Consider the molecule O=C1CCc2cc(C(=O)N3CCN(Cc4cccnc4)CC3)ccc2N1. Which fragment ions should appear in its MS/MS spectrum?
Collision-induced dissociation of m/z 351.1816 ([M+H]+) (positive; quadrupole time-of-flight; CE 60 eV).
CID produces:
91.055   218 C7H7+
104.050   149 C7H6N+
117.058   237 C8H7N+
118.065   822 C8H8N+
146.061   536 C9H8NO+
174.056   1000 C10H8NO2+
